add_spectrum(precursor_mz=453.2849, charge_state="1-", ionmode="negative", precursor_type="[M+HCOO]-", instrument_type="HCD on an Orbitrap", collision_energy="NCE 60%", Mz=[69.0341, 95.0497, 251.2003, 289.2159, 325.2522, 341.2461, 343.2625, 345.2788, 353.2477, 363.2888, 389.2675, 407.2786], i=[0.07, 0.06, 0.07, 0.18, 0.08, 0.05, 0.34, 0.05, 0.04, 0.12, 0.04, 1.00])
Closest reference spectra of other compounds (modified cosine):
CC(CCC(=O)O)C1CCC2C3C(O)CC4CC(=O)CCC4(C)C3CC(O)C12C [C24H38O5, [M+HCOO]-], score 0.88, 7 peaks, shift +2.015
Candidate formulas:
C18H41N4O4P (+0.4 ppm), C25H41FOS (+1.2 ppm), C24H40O5 (-2.1 ppm), C20H36F4N4 (-2.2 ppm); 16 CHNOPSFCl formulas within 5 ppm
Q: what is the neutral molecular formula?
C24H40O5
Annotate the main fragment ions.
407.2786 C24H39O5-; 343.2625 C23H35O2-; 289.2159 C19H29O2-
Which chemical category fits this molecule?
Lipids and lipid-like molecules > Steroids and steroid derivatives > Bile acids, alcohols and derivatives
SMILES:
C12(C)CCC(O)CC1CC(O)C1C2CC(O)C2(C)C(C(C)CCC(=O)O)CCC12
Organisms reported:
Homo sapiens, Caenorhabditis elegans
